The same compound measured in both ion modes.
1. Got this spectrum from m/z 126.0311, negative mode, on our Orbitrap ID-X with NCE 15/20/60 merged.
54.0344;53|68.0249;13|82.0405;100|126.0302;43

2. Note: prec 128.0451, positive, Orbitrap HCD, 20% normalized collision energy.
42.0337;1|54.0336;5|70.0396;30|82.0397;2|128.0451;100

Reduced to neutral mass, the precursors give 127.0384 from 126.0311 as [M-H]-; 127.0378 from 128.0451 as [M+H]+.
{"formula": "C4H5N3O2", "fragments": "from the [M-H]- precursor, 82.0405 C3H4N3-; 68.0249 C2H2N3-", "smiles": "O=C(O)Cn1ccnn1"}
